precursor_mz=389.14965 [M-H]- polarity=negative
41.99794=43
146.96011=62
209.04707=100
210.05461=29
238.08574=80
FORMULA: C23H22N2O4
GROUPS: amide; lactam; benzene ring; furan
SMILES: CCN1C(=O)c2ccccc2Oc2ccc(C(=O)NC(C)Cc3ccco3)cc21
NAME: 10-ETHYL-N-[1-(2-FURYL)-2-PROPANYL]-11-OXO-10,11-DIHYDRODIBENZO[B,F][1,4]OXAZEPINE-8-CARBOXAMIDE
INSTRUMENT: Orbitrap ID-X
COLLISION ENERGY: NCE 60
